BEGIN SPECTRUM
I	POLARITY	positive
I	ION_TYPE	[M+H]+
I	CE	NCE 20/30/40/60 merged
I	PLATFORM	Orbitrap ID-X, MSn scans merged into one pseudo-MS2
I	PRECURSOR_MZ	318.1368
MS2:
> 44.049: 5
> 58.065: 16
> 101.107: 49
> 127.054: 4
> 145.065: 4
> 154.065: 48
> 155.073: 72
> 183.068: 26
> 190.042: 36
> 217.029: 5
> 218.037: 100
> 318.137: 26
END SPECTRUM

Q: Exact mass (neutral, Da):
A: 317.1295
Q: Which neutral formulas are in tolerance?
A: C17H20ClN3O (+0.1 ppm), C12H20ClF4N3 (+4.2 ppm), C9H18F3N5O4 (-4.9 ppm), C10H17ClFN9 (+5.0 ppm); 20 CHNOPSFCl formulas within 5 ppm
Q: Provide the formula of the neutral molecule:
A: C17H20ClN3O
Q: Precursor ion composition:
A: C17H21ClN3O+
Q: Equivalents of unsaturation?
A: 9
Q: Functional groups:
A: amide; tertiary amine; benzene ring; piperazine; aryl chloride
Q: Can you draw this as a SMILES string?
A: CN1CCN(C(=O)Cc2cccn2-c2cccc(Cl)c2)CC1
Q: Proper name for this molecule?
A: 2-[1-(3-CHLOROPHENYL)-1H-PYRROL-2-YL]-1-(4-METHYLPIPERAZIN-1-YL)ETHAN-1-ONE
